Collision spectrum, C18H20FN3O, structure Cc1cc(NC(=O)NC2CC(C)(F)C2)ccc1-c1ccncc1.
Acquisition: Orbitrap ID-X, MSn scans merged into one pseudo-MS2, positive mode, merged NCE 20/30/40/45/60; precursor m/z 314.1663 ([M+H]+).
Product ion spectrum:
54.0338 44
78.0338 22
115.0542 24
129.0699 22
139.0542 54
140.0494 36
154.0650 52
166.0652 22
167.0730 37
168.0683 50
168.0807 38
169.0523 29
169.0886 26
185.1073 141
196.0631 21
209.0712 69
211.0866 999
314.1666 227
